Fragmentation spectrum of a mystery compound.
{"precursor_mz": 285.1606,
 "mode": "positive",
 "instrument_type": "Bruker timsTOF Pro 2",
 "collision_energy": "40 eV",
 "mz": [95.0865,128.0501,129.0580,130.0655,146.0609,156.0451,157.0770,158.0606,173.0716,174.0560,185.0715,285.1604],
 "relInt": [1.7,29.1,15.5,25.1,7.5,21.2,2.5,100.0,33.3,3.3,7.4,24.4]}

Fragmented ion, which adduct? [M+H]+. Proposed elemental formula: C17H20N2O2. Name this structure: N-{[1-(hydroxymethyl)cyclopentyl]methyl}quinoline-3-carboxamide. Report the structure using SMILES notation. O=C(NCC1(CO)CCCC1)c1cnc2ccccc2c1.
